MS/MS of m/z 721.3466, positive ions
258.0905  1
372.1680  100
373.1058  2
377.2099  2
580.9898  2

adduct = [2M+Na]+
formula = C21H23N3O2
smiles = C1(CNC(=O)CNc2ccc(C#N)cc2)(c2ccccc2)CCOCC1
name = 2-[(4-cyanophenyl)amino]-N-[(4-phenyloxan-4-yl)methyl]acetamide
instrument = Bruker timsTOF Pro 2
collision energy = 40 eV
ccs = 268.1
